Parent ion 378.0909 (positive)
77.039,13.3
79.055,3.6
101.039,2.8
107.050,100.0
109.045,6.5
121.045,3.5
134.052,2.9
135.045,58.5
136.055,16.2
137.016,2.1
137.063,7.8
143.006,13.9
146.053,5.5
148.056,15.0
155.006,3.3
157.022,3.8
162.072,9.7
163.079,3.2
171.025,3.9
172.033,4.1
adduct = [M+H]+
formula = C19H17ClFNO4
fragments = 172.033 C8H8ClFN+; 162.072 C10H9FN+; 148.056 C9H7FN+; 146.053 C10H7F+; 143.006 C7H5ClF+; 137.063 C8H8FN+; 136.055 C8H7FN+; 107.050 C7H7O+
groups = carboxylic acid, amide, benzene ring, morpholine, aryl fluoride, aryl chloride
smiles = O=C(O)c1ccc(CC(=O)N2CCOC(c3ccc(F)cc3Cl)C2)cc1
instrument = Bruker timsTOF Pro 2
collision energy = 60 eV
ccs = 191.1
